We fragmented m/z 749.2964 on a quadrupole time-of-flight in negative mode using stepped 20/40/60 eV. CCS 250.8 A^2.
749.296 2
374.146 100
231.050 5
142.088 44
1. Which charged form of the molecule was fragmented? [2M-H]-
2. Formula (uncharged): C15H20F3N5O3
3. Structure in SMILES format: CC1CC(C(=O)O)CN(C(=O)NCCNc2nccc(C(F)(F)F)n2)C1
